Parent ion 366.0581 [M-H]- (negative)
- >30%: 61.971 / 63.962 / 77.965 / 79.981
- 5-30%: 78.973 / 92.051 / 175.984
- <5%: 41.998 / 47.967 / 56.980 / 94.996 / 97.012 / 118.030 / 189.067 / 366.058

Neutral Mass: 367.0660
Formula: C15H17N3O4S2
Diagnostic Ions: 41.998 = cyanate
Smiles: CCNC(=O)c1ccc(NC(=O)Cc2ccc(S(N)(=O)=O)s2)cc1
Instrument: Orbitrap ID-X, MSn scans merged into one pseudo-MS2
Collision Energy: stepped or merged NCE 15/20/40/60
